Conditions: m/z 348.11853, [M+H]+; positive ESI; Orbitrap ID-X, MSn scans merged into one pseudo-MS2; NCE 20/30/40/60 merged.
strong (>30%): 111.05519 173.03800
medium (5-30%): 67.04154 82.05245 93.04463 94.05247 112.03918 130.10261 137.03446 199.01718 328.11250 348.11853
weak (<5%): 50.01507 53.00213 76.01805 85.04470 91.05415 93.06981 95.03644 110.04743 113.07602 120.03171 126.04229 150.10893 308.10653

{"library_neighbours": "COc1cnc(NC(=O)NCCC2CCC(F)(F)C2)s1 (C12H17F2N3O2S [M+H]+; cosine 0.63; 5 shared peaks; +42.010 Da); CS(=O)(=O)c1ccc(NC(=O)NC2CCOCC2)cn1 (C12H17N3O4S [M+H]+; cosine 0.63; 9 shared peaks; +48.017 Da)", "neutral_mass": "347.1115", "candidate_formulas": "C14H19F2N3O3S (-0.8 ppm), C11H20F3N3O4S (-4.1 ppm), C9H22FN5O4S2 (+4.4 ppm), C9H23ClFN7S2 (-4.7 ppm); 38 CHNOPSFCl formulas within 5 ppm", "formula": "C14H19F2N3O3S", "smiles": "O=S(C)(=O)c1ccnc(NC(=O)NCCC2CCC(F)(F)C2)c1"}
